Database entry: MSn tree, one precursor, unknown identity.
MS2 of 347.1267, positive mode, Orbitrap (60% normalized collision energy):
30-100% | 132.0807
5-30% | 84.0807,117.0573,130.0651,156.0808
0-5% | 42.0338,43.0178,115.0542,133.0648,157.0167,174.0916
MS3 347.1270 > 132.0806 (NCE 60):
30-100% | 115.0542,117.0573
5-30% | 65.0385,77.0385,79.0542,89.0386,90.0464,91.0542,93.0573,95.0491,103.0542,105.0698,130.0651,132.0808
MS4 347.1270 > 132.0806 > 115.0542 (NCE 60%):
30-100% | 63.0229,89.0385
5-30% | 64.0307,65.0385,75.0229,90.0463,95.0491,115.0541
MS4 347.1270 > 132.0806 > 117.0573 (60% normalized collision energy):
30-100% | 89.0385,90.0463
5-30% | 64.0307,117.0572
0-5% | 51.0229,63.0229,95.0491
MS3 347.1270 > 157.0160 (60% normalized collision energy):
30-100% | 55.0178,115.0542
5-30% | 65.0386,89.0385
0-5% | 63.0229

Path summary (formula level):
C17H20ClN4O2+ -(C8H10ClN3O2)-> C9H10N+ -(H3N)-> C9H7+
C17H20ClN4O2+ -(C8H10ClN3O2)-> C9H10N+ -(CH3)-> C8H7N+
C17H20ClN4O2+ -(C11H14N2O)-> C6H6ClN2O+
Q: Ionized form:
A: [M+H]+
Q: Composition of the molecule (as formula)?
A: C17H19ClN4O2
Q: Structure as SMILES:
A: CC(=O)N1CCC(NC(=O)CCn2cc(Cl)cn2)c2ccccc21
